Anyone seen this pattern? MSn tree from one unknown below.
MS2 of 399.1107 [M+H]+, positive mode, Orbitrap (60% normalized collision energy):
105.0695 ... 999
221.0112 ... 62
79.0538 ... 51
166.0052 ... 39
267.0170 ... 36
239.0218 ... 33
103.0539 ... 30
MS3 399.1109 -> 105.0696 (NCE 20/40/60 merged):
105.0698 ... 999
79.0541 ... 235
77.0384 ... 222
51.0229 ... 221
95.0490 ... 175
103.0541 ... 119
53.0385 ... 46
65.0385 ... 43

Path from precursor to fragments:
C21H20ClN2O4+ -(C13H11ClN2O4)-> C8H9+
Neutral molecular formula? C21H19ClN2O4
Q: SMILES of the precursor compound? CCOC(=O)c1nn(-c2ccccc2Cl)c(=O)cc1OCc1ccc(C)cc1
